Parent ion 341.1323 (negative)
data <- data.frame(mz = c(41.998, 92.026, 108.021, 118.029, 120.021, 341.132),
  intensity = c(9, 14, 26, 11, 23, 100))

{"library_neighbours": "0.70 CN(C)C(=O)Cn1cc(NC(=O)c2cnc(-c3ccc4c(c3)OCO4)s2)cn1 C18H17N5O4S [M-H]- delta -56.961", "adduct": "[M-H]-", "candidate_formulas": "C16H26ClF3S (0.0 ppm), C19H22N2O2S (-1.8 ppm), C21H23ClO2 (+2.7 ppm), C11H21ClF2N6O2 (+3.9 ppm), C15H25ClF2O4 (-4.0 ppm); 31 CHNOPSFCl formulas within 5 ppm", "formula": "C19H22N2O2S", "rdbe": "10", "groups": "amide, benzene ring, thiophene", "smiles": "CCc1ccc(C=NNC(=O)c2ccc(OC3CCCC3)cc2)s1", "instrument": "Orbitrap ID-X", "collision_energy": "stepped or merged NCE 20/45/60"}
